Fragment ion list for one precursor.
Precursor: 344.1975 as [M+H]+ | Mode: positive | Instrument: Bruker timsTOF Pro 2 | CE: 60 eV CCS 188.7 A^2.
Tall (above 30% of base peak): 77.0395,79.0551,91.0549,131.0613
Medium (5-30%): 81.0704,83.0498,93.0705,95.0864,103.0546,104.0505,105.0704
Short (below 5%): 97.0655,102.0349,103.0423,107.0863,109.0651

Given [M+H]+, one obtains M = 344.1975 - 1.0073 = 343.1902 Da.
Elemental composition C19H25N3O3 (+1.8 ppm, RDBE 9), picked from 40 formulas within 10 ppm.
Fragment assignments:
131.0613 C8H7N2+, loss of C11H19NO3
105.0704 C8H9+, loss of C11H17N3O3
91.0549 C7H7+, loss of C12H19N3O3
79.0551 C6H7+, loss of C13H19N3O3
77.0395 C6H5+, loss of C13H21N3O3; phenyl
Explained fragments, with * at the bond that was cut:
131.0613 *CNc1ccc(C#N)cc1
79.0551 *c1ccc(*)cc1
77.0395 *c1ccc(*)cc1
Spectrum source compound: N#Cc1ccc(NCC(=O)NC(C2CC2)C2(CO)CCOCC2)cc1, C19H25N3O3.
